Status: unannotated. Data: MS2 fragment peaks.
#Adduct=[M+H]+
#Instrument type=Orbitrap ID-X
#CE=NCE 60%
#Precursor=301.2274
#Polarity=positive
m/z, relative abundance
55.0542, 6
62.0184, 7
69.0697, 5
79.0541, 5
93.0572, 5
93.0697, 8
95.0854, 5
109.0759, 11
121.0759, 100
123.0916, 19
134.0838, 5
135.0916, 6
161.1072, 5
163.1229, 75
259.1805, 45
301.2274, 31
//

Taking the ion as [M+H]+, the neutral mass is 301.2274 - 1.0073 = 300.2201 Da.
Filtering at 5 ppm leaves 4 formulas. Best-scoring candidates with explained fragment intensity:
C19H28N2O -0.1 ppm, 98%
C9H26F2N8O +1.2 ppm, 41%
C16H29FN2O2 -3.9 ppm, 20%
C19H28N2O explains the most fragment signal, so it is taken as the formula (-0.1 ppm, 7 rings plus double bonds).
Working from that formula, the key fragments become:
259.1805 C16H23N2O+, loss of C3H6
163.1229 C10H15N2+, loss of C9H14O
135.0916 C8H11N2+, loss of C11H18O
121.0759 C7H9N2+, loss of C12H20O
93.0697 C7H9+, loss of C12H20N2O
These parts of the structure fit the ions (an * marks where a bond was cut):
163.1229 *Nc1cccc(N2CCCC2)c1
What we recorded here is 3-cyclohexyl-N-[3-(1-pyrrolidinyl)phenyl]propanamide, with formula C19H28N2O and SMILES O=C(CCC1CCCCC1)Nc1cccc(N2CCCC2)c1.
